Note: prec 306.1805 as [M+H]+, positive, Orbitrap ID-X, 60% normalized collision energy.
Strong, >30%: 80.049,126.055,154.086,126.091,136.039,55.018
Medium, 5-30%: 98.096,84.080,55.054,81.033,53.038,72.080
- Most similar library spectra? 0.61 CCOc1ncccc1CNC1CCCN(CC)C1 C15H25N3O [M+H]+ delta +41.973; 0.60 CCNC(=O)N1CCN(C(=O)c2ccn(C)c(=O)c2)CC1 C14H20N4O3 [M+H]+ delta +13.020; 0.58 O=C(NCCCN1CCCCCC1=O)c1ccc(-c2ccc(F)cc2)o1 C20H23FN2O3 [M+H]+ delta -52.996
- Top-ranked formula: C16H23N3O3
- What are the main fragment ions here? 154.086 C8H12NO2+, 136.039 C7H6NO2+, 126.091 C7H12NO+, 126.055 C6H8NO2+, 98.096 C6H12N+, 84.080 C5H10N+, 80.049 C5H6N+, 55.018 C3H3O+
- Structure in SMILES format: CCOc1cccc(CC(=O)NC2CCC(=O)NC2(C)C)n1
